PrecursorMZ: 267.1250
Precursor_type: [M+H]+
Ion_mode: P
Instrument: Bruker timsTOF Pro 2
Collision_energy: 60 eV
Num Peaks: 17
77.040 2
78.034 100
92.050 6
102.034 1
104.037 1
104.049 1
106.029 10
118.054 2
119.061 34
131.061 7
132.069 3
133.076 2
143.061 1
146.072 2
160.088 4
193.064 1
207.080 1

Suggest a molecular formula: C15H14N4O
Tentative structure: CN(C(=O)c1cccnc1)c1nc2ccccc2n1C
Structure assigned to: N-methyl-N-(1-methyl-1H-1,3-benzodiazol-2-yl)pyridine-3-carboxamide
